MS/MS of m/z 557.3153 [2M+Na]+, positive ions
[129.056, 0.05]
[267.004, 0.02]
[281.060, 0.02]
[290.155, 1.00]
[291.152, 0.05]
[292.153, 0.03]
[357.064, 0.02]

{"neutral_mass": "267.1635", "formula": "C15H22FNO2", "instrument": "Bruker timsTOF Pro 2", "collision_energy": "40 eV"}
